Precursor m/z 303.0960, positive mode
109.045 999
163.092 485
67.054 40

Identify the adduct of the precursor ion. [M+H-CH3OH]+
Formula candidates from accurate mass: C17H19FN2O2S (-0.6 ppm), C18H23O2PS (-2.1 ppm), C15H18F4N2S (+6.8 ppm); 75 CHNOPSFCl formulas within 10 ppm
Suggest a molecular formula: C17H19FN2O2S
Fragmentation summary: 163.092 C11H12F+; 109.045 C7H6F+; 67.054 C5H7+
If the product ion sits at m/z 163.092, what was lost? C5H4N2OS
Resolved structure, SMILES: COCc1csc(NC(=O)C2(c3ccc(F)cc3)CCCC2)n1
Instrument: Bruker timsTOF Pro 2
Collision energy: 40 eV
Collision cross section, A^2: 168.9
